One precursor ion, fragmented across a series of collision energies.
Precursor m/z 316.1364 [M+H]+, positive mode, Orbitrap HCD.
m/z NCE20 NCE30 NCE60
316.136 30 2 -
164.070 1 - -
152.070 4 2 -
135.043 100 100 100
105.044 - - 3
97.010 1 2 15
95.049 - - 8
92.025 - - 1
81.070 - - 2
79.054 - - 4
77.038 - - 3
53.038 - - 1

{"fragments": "135.043 C8H7O2+; 97.010 C5H5S+", "formula": "C18H21NO2S", "smiles": "COc1ccccc1C(=O)NCC1(c2ccsc2)CCCC1"}
